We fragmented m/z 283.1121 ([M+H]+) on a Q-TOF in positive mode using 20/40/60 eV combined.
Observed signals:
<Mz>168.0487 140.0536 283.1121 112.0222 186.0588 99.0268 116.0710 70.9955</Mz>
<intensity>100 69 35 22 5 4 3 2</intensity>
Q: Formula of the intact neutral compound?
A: C13H18N2O3S
Q: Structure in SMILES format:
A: Cc1nc(CCCC(=O)N2CCCC2C(=O)O)cs1
